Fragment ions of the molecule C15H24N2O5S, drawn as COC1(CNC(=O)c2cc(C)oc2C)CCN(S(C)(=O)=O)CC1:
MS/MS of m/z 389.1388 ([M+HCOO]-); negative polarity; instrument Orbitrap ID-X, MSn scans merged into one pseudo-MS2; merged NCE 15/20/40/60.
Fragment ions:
44.9976	100
343.1332	27
311.1068	20
78.9856	17
93.9964	8
63.9618	3
138.0558	3
172.0437	2
